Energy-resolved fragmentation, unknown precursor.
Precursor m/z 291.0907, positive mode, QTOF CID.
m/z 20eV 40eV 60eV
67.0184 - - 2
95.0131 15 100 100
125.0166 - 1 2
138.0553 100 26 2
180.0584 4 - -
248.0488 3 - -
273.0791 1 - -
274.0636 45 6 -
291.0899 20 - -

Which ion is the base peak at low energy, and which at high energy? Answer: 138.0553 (C7H8NO2+) and 95.0131 (C5H3O2+), respectively.
{"adduct": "[M+H]+", "fragments": "274.0636 C15H13ClNO2+; 138.0553 C7H8NO2+; 95.0131 C5H3O2+", "formula": "C15H15ClN2O2", "smiles": "O=C(c1ccoc1)N1CCNC(c2cccc(Cl)c2)C1"}
